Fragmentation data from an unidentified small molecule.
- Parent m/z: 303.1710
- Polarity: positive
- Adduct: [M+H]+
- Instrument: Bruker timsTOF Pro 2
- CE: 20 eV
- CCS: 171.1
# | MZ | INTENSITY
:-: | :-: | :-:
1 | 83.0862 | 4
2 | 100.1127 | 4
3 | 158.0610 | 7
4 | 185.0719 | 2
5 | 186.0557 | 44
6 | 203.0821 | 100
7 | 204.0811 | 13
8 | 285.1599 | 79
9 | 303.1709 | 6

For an [M+H]+ ion, the uncharged species has mass 303.1710 - 1.0073 = 302.1637 Da.
21 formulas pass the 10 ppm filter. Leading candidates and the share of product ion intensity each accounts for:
C8H24FN6O3P +1.9 ppm, 95%
C17H22N2O3 +2.3 ppm, 95%
C12H23ClN6O +5.1 ppm, 91%
C10H19FN8O2 +7.4 ppm, 92%
Rather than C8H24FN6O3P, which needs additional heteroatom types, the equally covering C17H22N2O3 is selected (+2.3 ppm, RDBE 8).
Subformula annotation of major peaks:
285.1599 C17H21N2O2+, loss of water (H2O)
203.0821 C11H11N2O2+, loss of C6H12O
186.0557 C11H8NO2+, loss of C6H15NO
158.0610 C10H8NO+, loss of C7H15NO2
100.1127 C6H14N+, loss of C11H9NO3
83.0862 C6H11+, loss of C11H12N2O3
Here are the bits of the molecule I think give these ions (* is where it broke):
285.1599 *C(C)(C)C(C)(C)NC(=O)c1cc2ccccc2c(OC)n1
203.0821 *NC(=O)c1cc2ccccc2c(OC)n1
186.0557 *C(=O)c1cc2ccccc2c(OC)n1
158.0610 *c1cc2ccccc2c(OC)n1
Answer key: N-(3-hydroxy-2,3-dimethylbutan-2-yl)-1-methoxyisoquinoline-3-carboxamide (C17H22N2O3); SMILES COc1nc(C(=O)NC(C)(C)C(C)(C)O)cc2ccccc12
